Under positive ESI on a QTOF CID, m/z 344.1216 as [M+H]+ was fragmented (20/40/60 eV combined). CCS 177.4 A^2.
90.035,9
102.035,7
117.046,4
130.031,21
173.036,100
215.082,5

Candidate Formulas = C15H16F3N3O3 (-0.2 ppm), C18H15F2N3O2 (+3.2 ppm), C10H20ClF2N7S (-4.2 ppm), C9H18F5N3O5 (-6.8 ppm); 71 CHNOPSFCl formulas within 10 ppm
Formula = C18H15F2N3O2
Precursor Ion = C18H16F2N3O2+
Smiles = CC(C)c1noc(-c2ccccc2C(=O)Nc2ccc(F)cc2F)n1
